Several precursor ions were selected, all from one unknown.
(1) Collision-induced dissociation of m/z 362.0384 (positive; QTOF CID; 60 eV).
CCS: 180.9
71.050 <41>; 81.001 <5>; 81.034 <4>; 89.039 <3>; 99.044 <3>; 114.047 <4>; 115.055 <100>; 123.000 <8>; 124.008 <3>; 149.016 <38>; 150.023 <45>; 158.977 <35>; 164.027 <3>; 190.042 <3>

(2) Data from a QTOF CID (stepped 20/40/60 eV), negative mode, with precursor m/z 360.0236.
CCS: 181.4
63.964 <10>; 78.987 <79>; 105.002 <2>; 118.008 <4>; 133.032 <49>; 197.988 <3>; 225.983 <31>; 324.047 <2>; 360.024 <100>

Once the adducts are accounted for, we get 361.0311 from 362.0384 as [M+H]+, 361.0309 from 360.0236 as [M-H]-.
{"formula": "C15H17Cl2NO3S", "fragments": "from the [M-H]- precursor, 225.983 C10H6Cl2NO-, 197.988 C9H6Cl2N-, 133.032 C5H9O2S-, 78.987 CH3O2S-, 63.964 O2S-", "smiles": "c1(Cl)cc(Cl)ccc1C1CC1NC(=O)C1(S(C)(=O)=O)CCC1"}
